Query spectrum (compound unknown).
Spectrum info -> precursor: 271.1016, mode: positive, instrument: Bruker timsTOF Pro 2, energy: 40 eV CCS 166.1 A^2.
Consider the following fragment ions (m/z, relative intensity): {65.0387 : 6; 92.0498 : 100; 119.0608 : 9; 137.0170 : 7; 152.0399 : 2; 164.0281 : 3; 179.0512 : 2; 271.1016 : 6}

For [M+H]+ the neutral molecule weighs 271.1016 - 1.0073 = 270.0943.
Q: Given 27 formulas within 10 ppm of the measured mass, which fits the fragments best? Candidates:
C14H14N4S +1.5 ppm, 100%
C13H19ClN2S -5.3 ppm, 100%
C16H15ClN2 +7.2 ppm, 100%
C14H14N4S and C16H15ClN2 explain the fragments about equally well. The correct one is C14H14N4S (+1.5 ppm, RDBE 10).
Fragment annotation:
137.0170 C6H5N2S+, loss of C8H10N2
92.0498 C6H6N+, loss of C8H9N3S
Structural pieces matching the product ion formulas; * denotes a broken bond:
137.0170 *c1cc2c(*)ncnc2s1
92.0498 *Cc1cccnc1
Note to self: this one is CCc1cc2c(NCc3cccnc3)ncnc2s1, C14H14N4S.
